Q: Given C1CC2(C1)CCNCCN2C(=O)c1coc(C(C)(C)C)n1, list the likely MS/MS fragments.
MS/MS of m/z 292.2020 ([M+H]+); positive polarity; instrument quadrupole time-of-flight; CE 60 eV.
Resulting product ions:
96.008 100
95.024 81
151.087 37
139.051 25
152.071 21
195.114 21
79.054 9
96.081 8
77.038 7
81.070 4
